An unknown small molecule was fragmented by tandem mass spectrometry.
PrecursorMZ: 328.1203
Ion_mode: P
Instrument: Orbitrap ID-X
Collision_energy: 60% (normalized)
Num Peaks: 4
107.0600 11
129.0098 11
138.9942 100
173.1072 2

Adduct [M+H]+ -> M = 328.1203 - 1.0073 = 327.1130 Da
Accurate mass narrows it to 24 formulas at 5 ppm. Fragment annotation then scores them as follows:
C16H14FN5O2 -0.4 ppm, 100%
C17H18N3O2P -2.0 ppm, 100%
C18H18ClN3O -2.5 ppm, 100%
C13H15F2N5O3 -3.9 ppm, 100%
On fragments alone C18H18ClN3O and C16H14FN5O2 are a draw. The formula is C18H18ClN3O (-2.5 ppm, RDBE 11).
Peak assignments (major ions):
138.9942 C7H4ClO+, loss of C11H15N3
107.0600 C6H7N2+, loss of C12H12ClNO
Give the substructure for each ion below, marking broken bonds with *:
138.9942 *C(=O)c1cccc(Cl)c1
What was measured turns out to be O=C(c1cccc(Cl)c1)N1CCC2CN(c3ccccn3)CC21, i.e. C18H18ClN3O.
